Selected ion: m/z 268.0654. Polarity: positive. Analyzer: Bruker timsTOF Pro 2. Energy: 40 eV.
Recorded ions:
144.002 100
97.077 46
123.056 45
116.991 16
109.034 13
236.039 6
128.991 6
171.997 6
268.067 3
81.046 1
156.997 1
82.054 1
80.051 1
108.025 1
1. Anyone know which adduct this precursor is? [M+H]+
2. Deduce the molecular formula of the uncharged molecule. C12H11ClFN3O
3. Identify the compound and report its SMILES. Cc1cc(C(=O)Nc2ccc(F)c(Cl)c2)n(C)n1
4. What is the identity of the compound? N-(3-chloro-4-fluorophenyl)-1,3-dimethyl-1H-pyrazole-5-carboxamide
